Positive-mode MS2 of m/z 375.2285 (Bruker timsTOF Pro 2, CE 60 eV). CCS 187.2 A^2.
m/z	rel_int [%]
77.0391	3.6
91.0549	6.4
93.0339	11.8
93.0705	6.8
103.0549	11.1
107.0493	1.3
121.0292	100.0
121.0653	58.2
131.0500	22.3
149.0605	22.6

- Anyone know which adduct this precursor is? [M+H]+
- Possible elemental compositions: C18H31FN2O5 (-1.3 ppm), C21H30N2O4 (+1.8 ppm), C14H27FN8O3 (+5.9 ppm), C21H31ClN4 (-6.7 ppm), C20H33F2O2P (+6.9 ppm); 42 CHNOPSFCl formulas within 10 ppm
- State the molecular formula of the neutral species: C21H30N2O4
- MS2 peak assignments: 149.0605 C9H9O2+; 131.0500 C9H7O+; 121.0653 C8H9O+; 121.0292 C7H5O2+; 103.0549 C8H7+; 93.0705 C7H9+; 93.0339 C6H5O+; 91.0549 C7H7+
- Structure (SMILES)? CCOc1ccccc1C(=O)N1CCCC1C(=O)N1CCCC(OC)CC1
- Assigned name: 1-[1-(2-ethoxybenzoyl)pyrrolidine-2-carbonyl]-4-methoxyazepane
